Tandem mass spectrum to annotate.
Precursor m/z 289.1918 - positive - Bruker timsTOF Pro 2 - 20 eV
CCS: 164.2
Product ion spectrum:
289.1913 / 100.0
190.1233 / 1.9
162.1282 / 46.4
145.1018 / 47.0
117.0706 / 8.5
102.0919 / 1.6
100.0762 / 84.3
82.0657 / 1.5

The [M+H]+ assignment implies a neutral mass of 289.1918 - 1.0073 = 288.1845 Da.
10 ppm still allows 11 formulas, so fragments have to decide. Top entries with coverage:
C14H25FN2O3 -1.4 ppm, 46%
C17H24N2O2 +2.6 ppm, 100%
C10H21FN8O +7.9 ppm, 96%
Top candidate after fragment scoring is C17H24N2O2 at +2.6 ppm with RDBE 7.
Main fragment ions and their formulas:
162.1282 C11H16N+, loss of C6H9NO2
145.1018 C11H13+, loss of C6H12N2O2
117.0706 C9H9+, loss of C8H16N2O2
100.0762 C5H10NO+, loss of C12H15NO
Fragment-to-structure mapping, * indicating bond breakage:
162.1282 *NCC1(c2ccccc2C)CC1
145.1018 *CC1(c2ccccc2C)CC1
117.0706 *c1ccccc1C1(*)CC1
100.0762 *C1NCCOC1C
Solution: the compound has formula C17H24N2O2 and SMILES Cc1ccccc1C1(CNC(=O)C2NCCOC2C)CC1.
